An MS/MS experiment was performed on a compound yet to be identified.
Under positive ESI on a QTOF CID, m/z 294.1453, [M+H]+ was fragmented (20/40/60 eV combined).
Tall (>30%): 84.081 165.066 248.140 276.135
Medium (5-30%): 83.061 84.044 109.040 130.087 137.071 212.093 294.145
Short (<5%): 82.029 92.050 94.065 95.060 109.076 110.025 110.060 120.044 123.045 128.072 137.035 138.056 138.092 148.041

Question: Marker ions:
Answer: 84.081 = tetrahydropyridinium (piperidine type)
Question: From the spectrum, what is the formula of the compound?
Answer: C14H19N3O4
Question: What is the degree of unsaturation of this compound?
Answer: 7
Question: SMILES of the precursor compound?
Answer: O=C(O)C1CCCCN1C(=O)CCc1nc(C2CC2)no1
